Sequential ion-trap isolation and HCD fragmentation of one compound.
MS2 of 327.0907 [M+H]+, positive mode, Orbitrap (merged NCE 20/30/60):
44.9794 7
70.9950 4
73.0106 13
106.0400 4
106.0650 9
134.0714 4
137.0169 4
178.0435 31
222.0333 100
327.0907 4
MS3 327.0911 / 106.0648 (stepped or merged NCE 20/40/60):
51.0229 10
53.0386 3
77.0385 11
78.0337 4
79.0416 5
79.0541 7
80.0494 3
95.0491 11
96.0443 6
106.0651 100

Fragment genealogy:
C16H15N4O2S+, minus C9H7N3O2S gives C7H8N+
Q: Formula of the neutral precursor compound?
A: C16H14N4O2S
Q: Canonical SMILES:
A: Cc1nc(-c2ncccn2)sc1C(=O)OC(C)c1ccncc1
